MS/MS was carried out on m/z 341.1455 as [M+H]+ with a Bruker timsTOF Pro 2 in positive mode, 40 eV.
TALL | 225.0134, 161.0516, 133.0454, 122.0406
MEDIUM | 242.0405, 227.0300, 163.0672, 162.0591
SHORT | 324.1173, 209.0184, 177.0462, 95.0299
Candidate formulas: C13H15F3N8 (+3.1 ppm), C11H21FN4O7 (-3.5 ppm), C15H21FN4O2S (+3.8 ppm); 60 CHNOPSFCl formulas within 10 ppm. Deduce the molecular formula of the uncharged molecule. C15H21FN4O2S. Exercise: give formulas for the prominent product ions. 242.0405 C9H9FN3O2S+; 225.0134 C9H6FN2O2S+; 163.0672 C9H8FN2+; 162.0591 C6H12NO2S+; 161.0516 C9H6FN2+. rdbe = 7. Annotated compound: N-(2-amino-2-ethylbutyl)-1-(2-fluorophenyl)-1H-pyrazole-4-sulfonamide. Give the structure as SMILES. CCC(N)(CC)CNS(=O)(=O)c1cnn(-c2ccccc2F)c1.
